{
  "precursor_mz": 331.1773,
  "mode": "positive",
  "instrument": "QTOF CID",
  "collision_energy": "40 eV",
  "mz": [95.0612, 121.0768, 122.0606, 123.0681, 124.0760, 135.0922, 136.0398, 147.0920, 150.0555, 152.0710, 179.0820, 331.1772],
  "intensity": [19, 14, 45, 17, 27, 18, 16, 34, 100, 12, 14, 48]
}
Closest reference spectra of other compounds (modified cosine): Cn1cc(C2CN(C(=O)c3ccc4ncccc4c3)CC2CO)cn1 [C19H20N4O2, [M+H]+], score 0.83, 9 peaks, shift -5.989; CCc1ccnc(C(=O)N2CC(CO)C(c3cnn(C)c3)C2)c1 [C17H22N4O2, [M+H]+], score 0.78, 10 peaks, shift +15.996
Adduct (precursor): [M+H]+
What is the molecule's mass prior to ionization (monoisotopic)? 330.1692
Give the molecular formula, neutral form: C17H22N4O3
Which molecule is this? [(3S,4R)-1-(2-methoxy-6-methylpyridine-4-carbonyl)-4-(1-methyl-1H-pyrazol-4-yl)pyrrolidin-3-yl]methanol
Annotated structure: c1(OC)cc(C(=O)N2CC(CO)C(c3cnn(C)c3)C2)cc(C)n1
